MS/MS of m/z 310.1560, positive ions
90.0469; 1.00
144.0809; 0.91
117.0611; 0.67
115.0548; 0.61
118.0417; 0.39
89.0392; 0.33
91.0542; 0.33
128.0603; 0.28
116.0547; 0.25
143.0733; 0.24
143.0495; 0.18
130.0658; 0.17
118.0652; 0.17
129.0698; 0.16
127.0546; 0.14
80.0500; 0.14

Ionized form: [M+H]+
Monoisotopic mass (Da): 309.1477
Formula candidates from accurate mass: C18H19N3O2 (+3.2 ppm), C10H20F5N3O2 (+3.7 ppm), C15H23ClF3N (+5.2 ppm); 27 CHNOPSFCl formulas within 10 ppm
Molecular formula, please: C18H19N3O2
Which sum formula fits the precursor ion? C18H20N3O2+
Which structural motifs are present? amide, nitrile, benzene ring, pyridine
Compound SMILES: Cc1ccc(OCc2cccc(C(=O)NCC(C)C#N)c2)cn1
Instrument: Bruker timsTOF Pro 2
Which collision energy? 60 eV
CCS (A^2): 168.0
